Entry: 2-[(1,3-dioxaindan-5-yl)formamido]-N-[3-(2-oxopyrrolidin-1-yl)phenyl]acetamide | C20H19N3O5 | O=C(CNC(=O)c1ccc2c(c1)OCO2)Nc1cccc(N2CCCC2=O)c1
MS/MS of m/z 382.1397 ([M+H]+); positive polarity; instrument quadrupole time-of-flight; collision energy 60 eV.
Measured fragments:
msms = {177.125: 0.03, 177.103: 0.16, 160.095: 0.03, 159.094: 0.04, 149.024: 1.00, 139.020: 0.03, 122.084: 0.03, 121.029: 0.30, 109.075: 0.02}
